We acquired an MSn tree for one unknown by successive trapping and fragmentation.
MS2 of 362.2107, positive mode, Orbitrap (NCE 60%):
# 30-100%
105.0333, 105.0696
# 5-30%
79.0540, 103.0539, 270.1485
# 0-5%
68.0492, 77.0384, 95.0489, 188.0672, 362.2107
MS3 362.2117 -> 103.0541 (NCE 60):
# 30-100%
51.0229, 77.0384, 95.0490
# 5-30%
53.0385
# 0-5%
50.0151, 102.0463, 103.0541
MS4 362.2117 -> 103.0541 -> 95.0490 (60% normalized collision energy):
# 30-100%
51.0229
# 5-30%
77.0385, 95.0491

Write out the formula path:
C24H28NO2+ -(C16H21NO2)-> C8H7+
1. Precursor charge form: [M+H]+
2. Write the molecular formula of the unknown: C24H27NO2
3. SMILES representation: O=C(OC1C2CCC1C1CN(CCc3ccccc3)CC12)c1ccccc1
